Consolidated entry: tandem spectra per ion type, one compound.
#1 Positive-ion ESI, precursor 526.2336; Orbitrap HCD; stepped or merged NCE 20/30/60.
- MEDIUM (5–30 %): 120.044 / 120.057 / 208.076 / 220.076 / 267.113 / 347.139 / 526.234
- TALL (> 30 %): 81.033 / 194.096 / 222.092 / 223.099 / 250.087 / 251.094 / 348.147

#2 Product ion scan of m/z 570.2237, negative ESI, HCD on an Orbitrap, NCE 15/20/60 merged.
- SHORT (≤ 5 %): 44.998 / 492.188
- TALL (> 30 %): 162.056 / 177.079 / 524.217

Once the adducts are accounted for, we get 525.2263 from 526.2336 as [M+H]+; 525.2255 from 570.2237 as [M+HCOO]-.
Neutral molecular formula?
C31H31N3O5
Which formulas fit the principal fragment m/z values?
from the [M+H]+ precursor, 251.094 C16H13NO2+; 250.087 C16H12NO2+; 223.099 C15H13NO+; 222.092 C15H12NO+; 81.033 C5H5O+
Ontology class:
Benzodiazines
Best-matching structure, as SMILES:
COc1ccc(C2Nc3ccccc3C(=O)N2Cc2ccco2)cc1COc1c(C)cc(NC(C)=O)cc1C
